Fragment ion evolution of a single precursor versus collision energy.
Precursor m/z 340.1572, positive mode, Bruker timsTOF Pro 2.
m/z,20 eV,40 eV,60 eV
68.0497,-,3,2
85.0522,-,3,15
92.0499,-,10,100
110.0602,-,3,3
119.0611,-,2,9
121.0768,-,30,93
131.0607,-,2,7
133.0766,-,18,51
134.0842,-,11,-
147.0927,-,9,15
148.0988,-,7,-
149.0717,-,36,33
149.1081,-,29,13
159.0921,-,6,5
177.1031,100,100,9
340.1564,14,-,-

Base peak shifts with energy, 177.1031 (C10H13N2O+) first, then 92.0499 (C6H6N+) at the top of the ramp.
Adduct	[M+H]+
Formula	C18H18FN5O
Smiles	c12ncnc(NCc3cccnc3N3CCOCC3)c1cccc2F
